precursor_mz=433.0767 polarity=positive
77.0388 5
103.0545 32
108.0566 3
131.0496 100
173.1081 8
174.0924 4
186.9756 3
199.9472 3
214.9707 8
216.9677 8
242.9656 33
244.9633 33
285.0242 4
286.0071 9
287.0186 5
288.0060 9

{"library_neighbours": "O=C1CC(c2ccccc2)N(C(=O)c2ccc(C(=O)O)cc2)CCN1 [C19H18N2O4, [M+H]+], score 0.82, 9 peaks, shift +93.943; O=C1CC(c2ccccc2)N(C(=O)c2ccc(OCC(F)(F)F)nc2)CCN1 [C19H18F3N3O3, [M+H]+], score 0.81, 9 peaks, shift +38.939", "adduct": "[M+H]+", "formula": "C20H21BrN2O4", "precursor_ion": "C20H22BrN2O4+", "fragments": "286.0071 C11H13BrNO3+; 285.0242 C11H14BrN2O2+; 242.9656 C9H8BrO3+; 214.9707 C8H8BrO2+; 173.1081 C11H13N2+; 131.0496 C9H7O+; 103.0545 C8H7+; 77.0388 C6H5+", "groups": "amide, lactam, methoxy, benzene ring, aryl bromide", "smiles": "O=C(c1cc(OC)c(Br)c(OC)c1)N1CCNC(=O)CC1c1ccccc1", "instrument": "Bruker timsTOF Pro 2", "collision_energy": "40 eV", "ccs": "191.9"}
